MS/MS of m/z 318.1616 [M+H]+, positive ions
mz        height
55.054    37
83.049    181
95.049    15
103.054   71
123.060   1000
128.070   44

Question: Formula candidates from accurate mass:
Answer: C8H22F2N7O2P (+0.8 ppm), C17H20FN3O2 (+1.2 ppm), C14H24ClF4N (+3.1 ppm), C12H21ClFN7 (+3.9 ppm), C15H25FNO3P (-4.1 ppm); 15 CHNOPSFCl formulas within 5 ppm
Question: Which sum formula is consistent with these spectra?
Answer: C17H20FN3O2
Question: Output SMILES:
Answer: Cc1ccc(CNC(=O)C2OCCC2Cn2cccn2)cc1F
Question: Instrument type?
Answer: Orbitrap ID-X
Question: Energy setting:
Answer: NCE 60
